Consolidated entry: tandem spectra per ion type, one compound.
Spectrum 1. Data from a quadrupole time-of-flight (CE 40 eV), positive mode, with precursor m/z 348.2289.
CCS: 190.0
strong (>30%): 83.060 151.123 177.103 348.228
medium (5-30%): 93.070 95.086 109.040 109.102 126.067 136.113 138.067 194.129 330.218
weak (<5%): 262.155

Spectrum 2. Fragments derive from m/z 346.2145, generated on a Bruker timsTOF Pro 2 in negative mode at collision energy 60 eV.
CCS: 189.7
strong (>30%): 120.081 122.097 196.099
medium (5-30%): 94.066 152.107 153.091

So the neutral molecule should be 347.2216 from 348.2289 as [M+H]+; 347.2218 from 346.2145 as [M-H]-.
FORMULA: C19H29N3O3
FRAGMENTS: from the [M-H]- precursor, 196.099 C10H14NO3-; 153.091 C9H13O2-; 152.107 C9H14NO-; 122.097 C8H12N-; 120.081 C8H10N-
SMILES: Cn1nc(C2CCCC2)cc1C(=O)NCC1CCC(CC(=O)O)CC1
